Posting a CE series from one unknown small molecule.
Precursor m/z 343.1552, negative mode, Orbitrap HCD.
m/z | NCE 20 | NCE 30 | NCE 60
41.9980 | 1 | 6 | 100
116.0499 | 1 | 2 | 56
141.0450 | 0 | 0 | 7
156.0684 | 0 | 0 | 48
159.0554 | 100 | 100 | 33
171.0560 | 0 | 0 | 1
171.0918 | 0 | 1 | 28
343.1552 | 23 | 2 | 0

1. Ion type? [M-H]-
2. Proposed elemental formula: C21H20N4O
3. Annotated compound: N-{2-[4-(1-methyl-1H-pyrazol-5-yl)phenyl]ethyl}-1H-indole-2-carboxamide
4. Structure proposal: Cn1nccc1-c1ccc(CCNC(=O)c2cc3ccccc3[nH]2)cc1
